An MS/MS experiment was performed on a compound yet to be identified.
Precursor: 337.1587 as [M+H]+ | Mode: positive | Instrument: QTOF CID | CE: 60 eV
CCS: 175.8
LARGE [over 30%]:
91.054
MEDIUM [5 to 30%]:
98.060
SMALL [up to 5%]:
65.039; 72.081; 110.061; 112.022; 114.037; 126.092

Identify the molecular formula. C17H24N2O3S
Which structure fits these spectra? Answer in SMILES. O=C(C1CCCN(S(=O)(=O)Cc2ccccc2)C1)N1CCCC1
Name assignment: 1-phenylmethanesulfonyl-3-(pyrrolidine-1-carbonyl)piperidine
